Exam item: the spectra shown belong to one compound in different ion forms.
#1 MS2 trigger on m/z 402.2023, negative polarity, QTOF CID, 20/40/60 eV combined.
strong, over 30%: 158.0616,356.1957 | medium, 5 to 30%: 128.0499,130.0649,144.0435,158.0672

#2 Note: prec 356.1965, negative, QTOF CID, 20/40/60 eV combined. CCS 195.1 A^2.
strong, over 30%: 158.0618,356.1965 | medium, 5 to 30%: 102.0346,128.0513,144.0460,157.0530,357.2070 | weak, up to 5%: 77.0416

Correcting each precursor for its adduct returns 357.2041 from 402.2023 as [M+HCOO]-, 357.2038 from 356.1965 as [M-H]-.
FORMULA: C20H27N3O3
FRAGMENTS: from the [M-H]- precursor, 158.0618 C10H8NO-, 157.0530 C10H7NO-, 144.0460 C9H6NO-, 128.0513 C9H6N-
SMILES: COCCN1CCC(CNC(=O)Cn2ccc(=O)c3ccccc32)CC1
